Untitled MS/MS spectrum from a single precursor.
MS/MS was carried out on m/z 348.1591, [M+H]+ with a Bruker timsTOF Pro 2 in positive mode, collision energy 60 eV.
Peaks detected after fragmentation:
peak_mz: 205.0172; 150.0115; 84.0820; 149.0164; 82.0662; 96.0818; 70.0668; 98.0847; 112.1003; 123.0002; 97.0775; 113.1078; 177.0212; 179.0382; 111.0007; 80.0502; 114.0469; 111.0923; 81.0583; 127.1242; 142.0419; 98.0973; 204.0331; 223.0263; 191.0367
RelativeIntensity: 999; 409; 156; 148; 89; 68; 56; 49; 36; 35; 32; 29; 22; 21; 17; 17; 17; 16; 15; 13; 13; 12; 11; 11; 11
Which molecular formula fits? C17H22ClN5O
Structure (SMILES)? N1(C)CCN(C)C(CNC(=O)c2cc(-c3ccccc3Cl)[nH]n2)C1
